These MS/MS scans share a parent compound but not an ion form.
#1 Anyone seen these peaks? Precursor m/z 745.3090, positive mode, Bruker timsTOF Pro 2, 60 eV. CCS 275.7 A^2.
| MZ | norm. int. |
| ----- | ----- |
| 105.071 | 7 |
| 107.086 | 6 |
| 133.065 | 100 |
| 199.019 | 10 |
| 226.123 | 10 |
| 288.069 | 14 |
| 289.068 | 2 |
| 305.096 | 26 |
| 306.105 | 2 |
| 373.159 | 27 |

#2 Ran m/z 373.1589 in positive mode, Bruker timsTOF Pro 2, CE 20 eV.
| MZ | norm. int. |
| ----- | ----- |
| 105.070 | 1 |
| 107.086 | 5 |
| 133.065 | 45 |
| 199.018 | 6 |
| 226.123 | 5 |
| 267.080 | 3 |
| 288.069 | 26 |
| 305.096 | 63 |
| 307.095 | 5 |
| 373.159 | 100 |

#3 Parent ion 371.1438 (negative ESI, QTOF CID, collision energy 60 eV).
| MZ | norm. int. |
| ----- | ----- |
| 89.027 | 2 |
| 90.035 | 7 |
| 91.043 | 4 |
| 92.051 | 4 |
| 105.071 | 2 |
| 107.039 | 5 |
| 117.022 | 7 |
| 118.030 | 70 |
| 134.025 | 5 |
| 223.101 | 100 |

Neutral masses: 372.1509 from 745.3090 as [2M+H]+; 372.1516 from 373.1589 as [M+H]+; 372.1511 from 371.1438 as [M-H]-.
1. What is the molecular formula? C20H24N2O3S
2. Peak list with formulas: from the [M-H]- precursor, 223.101 C15H13NO-; 118.030 C7H4NO-; 117.022 C7H3NO-; 91.043 C6H5N-; 90.035 C6H4N-
3. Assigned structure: Cc1ccc(C)c(C(=O)Nc2ccc(S(=O)(=O)NC3CCCC3)cc2)c1
